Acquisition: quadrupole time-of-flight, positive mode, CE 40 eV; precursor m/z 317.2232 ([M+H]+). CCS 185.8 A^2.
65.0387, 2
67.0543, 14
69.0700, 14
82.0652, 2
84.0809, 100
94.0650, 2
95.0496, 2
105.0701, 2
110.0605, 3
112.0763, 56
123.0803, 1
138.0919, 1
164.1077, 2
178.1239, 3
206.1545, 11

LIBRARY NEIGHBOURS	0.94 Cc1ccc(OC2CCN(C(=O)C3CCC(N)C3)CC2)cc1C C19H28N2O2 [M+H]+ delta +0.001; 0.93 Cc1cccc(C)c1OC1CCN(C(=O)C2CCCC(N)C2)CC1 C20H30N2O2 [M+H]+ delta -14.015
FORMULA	C19H28N2O2
FRAGMENTS	206.1545 C13H20NO+; 112.0763 C6H10NO+; 84.0809 C5H10N+; 69.0700 C5H9+; 67.0543 C5H7+
DIAGNOSTIC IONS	84.0809 = tetrahydropyridinium (piperidine type)
SMILES	Cc1cccc(C)c1OC1CCN(C(=O)C2CCC(N)C2)CC1
NAME	3-[4-(2,6-dimethylphenoxy)piperidine-1-carbonyl]cyclopentan-1-amine
